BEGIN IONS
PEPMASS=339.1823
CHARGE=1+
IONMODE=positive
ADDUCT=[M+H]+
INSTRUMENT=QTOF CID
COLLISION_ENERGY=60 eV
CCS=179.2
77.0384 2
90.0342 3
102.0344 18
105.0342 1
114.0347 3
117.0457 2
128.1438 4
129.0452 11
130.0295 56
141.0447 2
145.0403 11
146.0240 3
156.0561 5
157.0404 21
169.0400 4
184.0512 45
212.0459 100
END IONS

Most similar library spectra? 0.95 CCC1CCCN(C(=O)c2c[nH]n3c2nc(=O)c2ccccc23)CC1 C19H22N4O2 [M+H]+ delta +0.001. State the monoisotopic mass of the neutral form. 338.1743. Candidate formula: C19H22N4O2. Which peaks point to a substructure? 77.0384 = phenyl. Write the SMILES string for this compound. CC1(C)CCCN(C(=O)c2c[nH]n3c2nc(=O)c2ccccc23)CC1.
